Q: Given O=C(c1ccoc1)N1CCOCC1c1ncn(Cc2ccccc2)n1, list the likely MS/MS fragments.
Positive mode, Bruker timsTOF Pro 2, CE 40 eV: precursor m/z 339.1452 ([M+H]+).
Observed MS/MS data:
> 30 %	95.013 [C5H3O2+], 91.055 [C7H7+]
5–30 %	138.056 [C7H8NO2+]
≤ 5 %	202.099 [C11H12N3O+]
Collision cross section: 182.1
